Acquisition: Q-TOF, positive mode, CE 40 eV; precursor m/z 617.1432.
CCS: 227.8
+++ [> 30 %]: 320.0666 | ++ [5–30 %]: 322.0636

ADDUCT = [2M+Na]+
FORMULA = C14H16ClNO4
